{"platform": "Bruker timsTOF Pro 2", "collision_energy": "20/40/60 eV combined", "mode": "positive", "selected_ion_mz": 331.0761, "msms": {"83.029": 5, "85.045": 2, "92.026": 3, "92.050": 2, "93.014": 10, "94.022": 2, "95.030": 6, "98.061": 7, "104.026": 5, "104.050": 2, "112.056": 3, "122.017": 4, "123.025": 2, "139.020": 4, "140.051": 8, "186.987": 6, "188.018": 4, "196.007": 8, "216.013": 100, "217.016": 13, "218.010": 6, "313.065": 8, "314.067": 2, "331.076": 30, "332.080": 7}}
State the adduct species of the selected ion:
[M+H]+
Enter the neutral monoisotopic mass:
330.0686
Deduce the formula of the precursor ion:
C13H16FN2O5S+
Formula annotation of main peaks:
313.065 C13H14FN2O4S+, 216.013 C8H7FNO3S+, 98.061 C5H8NO+, 95.030 C6H4F+, 93.014 C6H2F+
Which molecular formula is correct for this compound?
C13H15FN2O5S
Compute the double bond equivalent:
7
Canonical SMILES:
CNS(=O)(=O)c1cc(C(=O)N2CCC(C(=O)O)C2)ccc1F
